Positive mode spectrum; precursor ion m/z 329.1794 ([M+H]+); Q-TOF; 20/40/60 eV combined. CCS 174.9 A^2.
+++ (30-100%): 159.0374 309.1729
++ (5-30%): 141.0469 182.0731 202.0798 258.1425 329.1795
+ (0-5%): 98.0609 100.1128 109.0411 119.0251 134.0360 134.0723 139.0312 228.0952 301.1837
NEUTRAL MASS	328.1711
PRECURSOR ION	C15H23F2N4O2+
FRAGMENTS	309.1729 C15H22FN4O2+; 258.1425 C12H18F2N3O+; 202.0798 C8H10F2N3O+; 159.0374 C6H5F2N2O+; 100.1128 C6H14N+
NEUTRAL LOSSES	FH (hydrogen fluoride) to 309.1729
FORMULA	C15H22F2N4O2
RDBE	6
GROUPS	amide; lactam; piperazine; pyrazole
SMILES	CC(C)CN1CCN(C(=O)c2cnn(C)c2C(F)F)C(C)C1=O
